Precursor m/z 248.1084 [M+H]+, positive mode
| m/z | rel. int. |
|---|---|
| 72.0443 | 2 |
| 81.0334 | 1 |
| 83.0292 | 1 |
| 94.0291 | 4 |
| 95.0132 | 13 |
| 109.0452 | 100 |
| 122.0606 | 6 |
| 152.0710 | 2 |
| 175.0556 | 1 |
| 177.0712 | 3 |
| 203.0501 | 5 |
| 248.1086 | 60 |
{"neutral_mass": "247.1009", "candidate_formulas": "C6H16ClF2N5O (-0.1 ppm), C5H16F2N5O2P (+0.6 ppm), C14H14FNO2 (+1.1 ppm), C8H16F3NO4 (-8.2 ppm), C9H17N3O3S (+8.3 ppm); 13 CHNOPSFCl formulas within 10 ppm", "formula": "C14H14FNO2", "precursor_ion": "C14H15FNO2+", "fragments": "203.0501 C12H8FO2+; 122.0606 C7H8NO+; 109.0452 C7H6F+; 95.0132 C5H3O2+; 94.0291 C5H4NO+", "neutral_losses": "C2H7N (dimethylamine or ethylamine) to 203.0501", "diagnostic_ions": "109.0452 = fluorobenzyl", "smiles": "CCN(Cc1cccc(F)c1)C(=O)c1ccoc1", "instrument": "Bruker timsTOF Pro 2", "collision_energy": "20 eV", "ccs": "153.4"}
